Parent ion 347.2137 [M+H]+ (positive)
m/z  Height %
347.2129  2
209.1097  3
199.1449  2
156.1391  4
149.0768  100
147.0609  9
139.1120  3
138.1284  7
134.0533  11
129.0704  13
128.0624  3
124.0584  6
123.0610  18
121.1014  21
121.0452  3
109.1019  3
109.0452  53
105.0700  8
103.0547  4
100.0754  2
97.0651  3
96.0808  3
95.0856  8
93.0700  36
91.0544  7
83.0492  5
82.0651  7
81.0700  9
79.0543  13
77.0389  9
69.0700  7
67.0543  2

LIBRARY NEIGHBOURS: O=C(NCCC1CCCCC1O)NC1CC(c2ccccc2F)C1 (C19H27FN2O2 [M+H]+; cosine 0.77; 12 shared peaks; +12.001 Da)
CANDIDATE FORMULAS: C17H28F2N2O3 (-1.1 ppm), C12H29ClF2N6O (+1.4 ppm), C20H27FN2O2 (+2.2 ppm), C19H32ClFO2 (-3.1 ppm); 29 CHNOPSFCl formulas within 10 ppm
FORMULA: C20H27FN2O2
FRAGMENTS: 149.0768 C10H10F+; 109.0452 C7H6F+; 93.0700 C7H9+
DIAGNOSTIC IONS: 109.0452 = fluorobenzyl, 77.0389 = phenyl
SMILES: c1ccc(F)cc1C1CC(NC(=O)NC2CC3(COC(C)(C)C3)C2)C1
INSTRUMENT: Bruker timsTOF Pro 2
COLLISION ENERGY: 40 eV
CCS: 198.8
